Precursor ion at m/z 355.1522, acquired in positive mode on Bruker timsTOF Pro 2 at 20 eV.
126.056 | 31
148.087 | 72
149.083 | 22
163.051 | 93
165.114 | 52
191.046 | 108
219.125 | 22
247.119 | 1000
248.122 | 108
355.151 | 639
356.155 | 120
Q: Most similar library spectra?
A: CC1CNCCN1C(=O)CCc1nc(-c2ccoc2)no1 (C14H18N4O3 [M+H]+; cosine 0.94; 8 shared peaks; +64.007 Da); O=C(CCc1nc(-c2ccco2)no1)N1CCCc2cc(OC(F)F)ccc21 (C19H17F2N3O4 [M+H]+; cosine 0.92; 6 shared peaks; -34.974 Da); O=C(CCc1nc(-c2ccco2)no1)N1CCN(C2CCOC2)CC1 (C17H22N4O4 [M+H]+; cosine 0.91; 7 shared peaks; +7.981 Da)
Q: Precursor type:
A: [M+H]+
Q: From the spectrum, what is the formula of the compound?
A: C17H18N6O3
Q: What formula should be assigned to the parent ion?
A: C17H19N6O3+
Q: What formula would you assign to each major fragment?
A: 247.119 C12H15N4O2+, 191.046 C9H7N2O3+, 163.051 C8H7N2O2+
Q: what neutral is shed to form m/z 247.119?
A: C5H4N2O
Q: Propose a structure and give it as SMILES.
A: c1(N2CCN(C(=O)CCc3nc(-c4ccoc4)no3)CC2)cnccn1
